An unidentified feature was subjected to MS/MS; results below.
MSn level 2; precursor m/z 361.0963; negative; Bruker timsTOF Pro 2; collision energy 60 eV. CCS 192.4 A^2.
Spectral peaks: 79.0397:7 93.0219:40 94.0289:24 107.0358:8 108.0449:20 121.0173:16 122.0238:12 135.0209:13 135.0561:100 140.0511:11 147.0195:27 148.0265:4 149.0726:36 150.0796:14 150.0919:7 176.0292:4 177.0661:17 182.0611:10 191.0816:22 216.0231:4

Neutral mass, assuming [M-H]-: 361.0963 + 1.0073 = 362.1036 Da.
Tolerance 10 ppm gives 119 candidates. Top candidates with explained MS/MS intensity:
C18H19ClN2O4 +0.7 ppm, 100%
C17H19N2O5P +1.2 ppm, 100%
C16H15FN4O5 +2.6 ppm, 100%
C16H18N4O4S -3.6 ppm, 100%
Same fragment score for C18H19ClN2O4 and C17H19N2O5P; reported formula C18H19ClN2O4 (error +0.7 ppm, RDBE 10).
Breaking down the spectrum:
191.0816 C10H11N2O2-, loss of C8H7ClO2
147.0195 C7H3N2O2-, loss of C11H15ClO2
135.0561 C7H7N2O-, loss of C11H11ClO3
108.0449 C6H6NO-, loss of C12H12ClNO3
94.0289 C5H4NO-, loss of C13H14ClNO3
Structural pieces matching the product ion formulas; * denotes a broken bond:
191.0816 *C(NC(=O)c1ccc(=O)n(*)c1)C(C)C
147.0195 *Cn1cc(C(=O)N*)ccc1=O
108.0449 *Cn1cc(*)ccc1=O
94.0289 *c1ccc(=O)n(*)c1
Everything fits CC(C)C(NC(=O)c1ccc(=O)n(Cc2ccccc2Cl)c1)C(=O)O, a C18H19ClN2O4 molecule.
Closely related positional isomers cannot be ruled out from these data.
